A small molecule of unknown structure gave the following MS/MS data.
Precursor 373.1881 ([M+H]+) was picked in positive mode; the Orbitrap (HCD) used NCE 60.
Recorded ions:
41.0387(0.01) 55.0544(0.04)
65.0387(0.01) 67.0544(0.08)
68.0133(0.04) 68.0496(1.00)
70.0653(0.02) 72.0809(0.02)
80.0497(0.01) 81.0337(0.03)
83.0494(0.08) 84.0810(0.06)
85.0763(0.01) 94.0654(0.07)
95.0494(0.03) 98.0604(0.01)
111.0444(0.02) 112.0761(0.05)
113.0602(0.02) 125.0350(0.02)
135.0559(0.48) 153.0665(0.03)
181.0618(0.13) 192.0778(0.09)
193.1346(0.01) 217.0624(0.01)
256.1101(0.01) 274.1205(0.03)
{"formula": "C19H24N4O4", "smiles": "O=C(c1cc(=O)[nH]c(C2CC2)n1)N1CC2COCC2(C(=O)N2CCCC2)C1"}
